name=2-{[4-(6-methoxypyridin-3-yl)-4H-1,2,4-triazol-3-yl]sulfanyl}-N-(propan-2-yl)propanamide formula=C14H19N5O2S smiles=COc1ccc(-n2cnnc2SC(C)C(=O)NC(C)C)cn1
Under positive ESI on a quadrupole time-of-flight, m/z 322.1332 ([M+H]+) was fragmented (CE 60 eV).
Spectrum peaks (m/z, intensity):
msms = [(108.045,0.160),(124.009,0.182),(135.002,0.180),(135.043,0.239),(135.056,0.161),(150.067,0.282),(152.005,1.000),(167.028,0.918),(177.078,0.206),(207.034,0.550),(209.050,0.190),(235.065,0.183)]
